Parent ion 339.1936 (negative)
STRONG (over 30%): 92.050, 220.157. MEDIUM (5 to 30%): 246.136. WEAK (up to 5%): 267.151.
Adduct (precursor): [M-H]-. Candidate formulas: C18H24N6O (-0.8 ppm), C17H28N2O5 (+3.1 ppm), C15H25FN6O2 (-4.2 ppm); 17 CHNOPSFCl formulas within 5 ppm. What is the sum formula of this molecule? C18H24N6O. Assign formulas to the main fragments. 246.136 C12H16N5O-; 220.157 C11H18N5-; 92.050 C6H6N-. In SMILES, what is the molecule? Cc1nc(N2CCN(C)CC2)nc(C)c1NC(=O)Nc1ccccc1. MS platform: Orbitrap ID-X. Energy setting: NCE 30%.
